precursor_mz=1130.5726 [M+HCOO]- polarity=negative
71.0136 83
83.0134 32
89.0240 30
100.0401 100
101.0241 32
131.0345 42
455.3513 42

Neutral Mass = 1085.5771
Formula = C54H87NO21
Rdbe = 12
Class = Terpene glycosides
Smiles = C1(C)(C)CCC2(C(=O)OC3OC(CO)C(O)C(O)C3O)CCC3(C)C(=CCC4C5(C)CCC(OC6OC(COC7OCC(O)C(O)C7OC7OCC(O)C(O)C7O)C(O)C(O)C6NC(C)=O)C(C)(C)C5CCC43C)C2C1
Instrument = Orbitrap ID-X
Collision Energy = NCE 15/20/60 merged
